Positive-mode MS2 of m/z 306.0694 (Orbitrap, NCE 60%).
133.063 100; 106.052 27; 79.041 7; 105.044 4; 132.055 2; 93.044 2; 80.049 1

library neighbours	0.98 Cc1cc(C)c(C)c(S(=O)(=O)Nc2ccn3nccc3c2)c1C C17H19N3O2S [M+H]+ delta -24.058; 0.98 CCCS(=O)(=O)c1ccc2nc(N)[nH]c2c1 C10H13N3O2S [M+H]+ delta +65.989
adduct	[M+H]+
formula	C14H12FN3O2S
fragments	133.063 C7H7N3+
smiles	Cc1cc(F)ccc1S(=O)(=O)Nc1ccn2nccc2c1
